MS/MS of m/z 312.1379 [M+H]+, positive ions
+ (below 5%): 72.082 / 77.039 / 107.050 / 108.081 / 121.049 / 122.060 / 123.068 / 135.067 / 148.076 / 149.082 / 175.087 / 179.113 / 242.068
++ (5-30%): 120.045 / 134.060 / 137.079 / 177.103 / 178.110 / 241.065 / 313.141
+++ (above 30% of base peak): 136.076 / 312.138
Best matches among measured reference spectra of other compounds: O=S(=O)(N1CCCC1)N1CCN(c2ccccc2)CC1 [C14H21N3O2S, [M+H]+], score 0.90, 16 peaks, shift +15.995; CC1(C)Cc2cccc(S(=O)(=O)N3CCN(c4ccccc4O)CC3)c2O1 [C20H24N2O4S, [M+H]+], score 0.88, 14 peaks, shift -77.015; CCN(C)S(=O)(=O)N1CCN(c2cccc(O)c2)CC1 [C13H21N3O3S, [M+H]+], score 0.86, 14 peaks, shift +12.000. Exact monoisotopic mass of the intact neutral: 311.1304. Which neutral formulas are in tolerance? C14H21N3O3S (+0.8 ppm), C9H22ClN7OS (+3.6 ppm), C16H22ClNO3 (+5.8 ppm), C12H18FN7S (-7.1 ppm), C14H21F4NS (-7.9 ppm); 35 CHNOPSFCl formulas within 10 ppm. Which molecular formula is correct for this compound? C14H21N3O3S. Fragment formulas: 241.065 C10H13N2O3S+; 178.110 C10H14N2O+; 177.103 C10H13N2O+; 148.076 C9H10NO+; 136.076 C8H10NO+; 134.060 C8H8NO+; 120.045 C7H6NO+; 108.081 C7H10N+. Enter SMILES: O=S(=O)(N1CCCC1)N1CCN(c2ccccc2O)CC1. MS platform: Bruker timsTOF Pro 2. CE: stepped 20/40/60 eV. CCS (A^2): 170.1.
